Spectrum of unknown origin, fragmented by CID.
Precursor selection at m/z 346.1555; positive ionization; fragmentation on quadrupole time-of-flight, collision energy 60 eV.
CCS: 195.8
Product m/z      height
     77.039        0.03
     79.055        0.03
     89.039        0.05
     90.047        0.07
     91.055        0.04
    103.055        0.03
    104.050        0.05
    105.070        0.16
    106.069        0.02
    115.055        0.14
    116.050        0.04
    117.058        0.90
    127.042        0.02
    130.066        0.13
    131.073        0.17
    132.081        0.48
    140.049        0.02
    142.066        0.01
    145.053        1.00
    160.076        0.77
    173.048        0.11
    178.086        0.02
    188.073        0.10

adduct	[M+H]+
formula	C21H19N3O2
smiles	CC1(C)C(=O)Nc2cc(C(=O)NC3(c4cccc(C#N)c4)CC3)ccc21
name	N-[1-(3-cyanophenyl)cyclopropyl]-3,3-dimethyl-2-oxo-2,3-dihydro-1H-indole-6-carboxamide
